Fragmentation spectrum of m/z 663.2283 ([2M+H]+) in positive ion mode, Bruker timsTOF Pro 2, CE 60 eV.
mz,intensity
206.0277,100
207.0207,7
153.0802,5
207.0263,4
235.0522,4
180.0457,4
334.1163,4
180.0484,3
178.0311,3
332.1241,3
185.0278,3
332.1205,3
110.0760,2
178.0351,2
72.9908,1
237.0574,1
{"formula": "C15H17N5O2S", "fragments": "180.0484 C9H10NOS+", "smiles": "CCn1cnnc1CNC(=O)c1sc(-c2ccc(C)o2)nc1C"}
